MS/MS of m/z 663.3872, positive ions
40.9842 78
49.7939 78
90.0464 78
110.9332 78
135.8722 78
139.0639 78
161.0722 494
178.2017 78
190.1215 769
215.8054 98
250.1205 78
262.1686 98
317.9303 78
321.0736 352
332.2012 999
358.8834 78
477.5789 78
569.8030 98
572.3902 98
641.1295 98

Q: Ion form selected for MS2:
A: [2M+H]+
Q: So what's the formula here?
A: C18H25N3O3
Q: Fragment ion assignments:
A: 250.1205 C12H16N3O3+, 161.0722 C9H9N2O+
Q: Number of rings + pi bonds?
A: 8
Q: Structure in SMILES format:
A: c12cc(C(C)NC(=O)C(CC)OC3CCCC3)ccc1[nH]c(=O)[nH]2
Q: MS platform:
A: Bruker timsTOF Pro 2
Q: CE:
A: 20 eV
Q: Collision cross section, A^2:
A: 233.2
